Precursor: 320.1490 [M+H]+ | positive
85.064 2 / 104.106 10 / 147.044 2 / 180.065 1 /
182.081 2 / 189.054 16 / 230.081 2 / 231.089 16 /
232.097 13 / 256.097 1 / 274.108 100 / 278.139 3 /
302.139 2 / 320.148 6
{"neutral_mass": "319.1420", "candidate_formulas": "C17H21NO5 (-0.8 ppm), C11H22N5O4P (+2.5 ppm), C18H17N5O (-5.0 ppm); 20 CHNOPSFCl formulas within 5 ppm", "formula": "C17H21NO5", "precursor_ion": "C17H22NO5+", "fragments": "274.108 C15H16NO4+, 231.089 C13H13NO3+, 189.054 C11H9O3+", "groups": "lactam; ketone; phenol; benzene ring", "smiles": "CCOCCCN1C(=O)C(O)=C(C(C)=O)C1c1ccc(O)cc1", "instrument": "Orbitrap ID-X", "collision_energy": "20% (normalized)"}
